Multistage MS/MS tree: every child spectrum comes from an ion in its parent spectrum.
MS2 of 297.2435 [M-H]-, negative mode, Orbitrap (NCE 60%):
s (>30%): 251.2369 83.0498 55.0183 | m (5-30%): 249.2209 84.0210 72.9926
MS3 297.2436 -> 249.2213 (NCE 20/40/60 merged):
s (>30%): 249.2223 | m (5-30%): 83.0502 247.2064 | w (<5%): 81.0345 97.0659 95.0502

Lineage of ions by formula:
C18H33O3- -(CH4O2)-> C17H29O-
Formula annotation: C18H34O3. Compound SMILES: CCCCCCCCC=CCCCCCCC(O)C(=O)O. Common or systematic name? 2-hydroxyoleic acid.
